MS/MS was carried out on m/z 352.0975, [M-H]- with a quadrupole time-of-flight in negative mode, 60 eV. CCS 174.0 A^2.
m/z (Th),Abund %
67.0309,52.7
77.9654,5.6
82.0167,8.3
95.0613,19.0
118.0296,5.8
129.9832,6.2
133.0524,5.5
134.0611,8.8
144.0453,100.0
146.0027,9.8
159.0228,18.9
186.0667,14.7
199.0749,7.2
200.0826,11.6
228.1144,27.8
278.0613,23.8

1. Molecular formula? C15H19N3O5S
2. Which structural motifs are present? carboxylic acid, methoxy, aniline nitrogen, sulfonamide, benzene ring, imidazole
3. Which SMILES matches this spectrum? CCn1cncc1S(=O)(=O)Nc1cc(CCC(=O)O)ccc1OC
